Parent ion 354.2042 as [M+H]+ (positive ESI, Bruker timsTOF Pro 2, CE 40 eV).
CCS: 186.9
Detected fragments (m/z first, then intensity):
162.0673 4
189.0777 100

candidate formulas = C18H23N7O (+1.5 ppm), C17H36ClNS2 (-2.4 ppm), C16H28N5O2P (-3.2 ppm), C15H29F2N3O2S (+5.9 ppm), C15H33ClN3O2P (-8.4 ppm); 36 CHNOPSFCl formulas within 10 ppm
formula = C18H23N7O
fragments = 189.0777 C9H9N4O+, 162.0673 C8H8N3O+
smiles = c1ccnn1-c1c(C(=O)N2CCC(c3ccnn3C)CC2)c(C)nn1C
